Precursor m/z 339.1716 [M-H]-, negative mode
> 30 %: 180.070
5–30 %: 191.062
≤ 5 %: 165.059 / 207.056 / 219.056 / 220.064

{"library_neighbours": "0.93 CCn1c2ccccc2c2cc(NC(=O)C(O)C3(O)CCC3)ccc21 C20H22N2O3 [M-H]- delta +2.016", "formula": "C20H24N2O3", "smiles": "c1c(NC(=O)C(O)C(C)(O)CC)ccc2c1c1ccccc1n2CC", "instrument": "Bruker timsTOF Pro 2", "collision_energy": "60 eV", "ccs": "190.1"}
